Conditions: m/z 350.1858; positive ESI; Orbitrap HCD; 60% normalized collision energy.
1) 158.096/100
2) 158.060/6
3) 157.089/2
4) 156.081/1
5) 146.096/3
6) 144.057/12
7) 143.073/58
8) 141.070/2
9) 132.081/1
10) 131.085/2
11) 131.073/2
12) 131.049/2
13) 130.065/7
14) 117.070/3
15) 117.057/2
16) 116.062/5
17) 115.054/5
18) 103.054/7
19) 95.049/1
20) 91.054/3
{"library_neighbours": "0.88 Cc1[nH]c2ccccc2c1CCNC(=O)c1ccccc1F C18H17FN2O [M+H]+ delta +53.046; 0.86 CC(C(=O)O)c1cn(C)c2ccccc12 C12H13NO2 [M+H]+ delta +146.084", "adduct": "[M+H]+", "neutral_mass": "349.1790", "formula": "C21H23N3O2", "precursor_ion": "C21H24N3O2+", "class": "Tryptamines and derivatives", "name": "Panobinostat", "smiles": "Cc1[nH]c2ccccc2c1CCNCc1ccc(C=CC(=O)NO)cc1"}
